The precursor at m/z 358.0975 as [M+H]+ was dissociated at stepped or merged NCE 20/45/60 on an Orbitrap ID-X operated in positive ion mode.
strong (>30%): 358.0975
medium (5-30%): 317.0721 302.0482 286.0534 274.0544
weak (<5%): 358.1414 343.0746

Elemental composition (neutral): C16H12F5N3O
Which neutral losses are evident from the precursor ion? CH3 (a methyl radical) to 343.0746
Give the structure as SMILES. COc1ccc(-c2c(C)nn3c(C(F)(F)F)cc(C)nc23)c(F)c1F
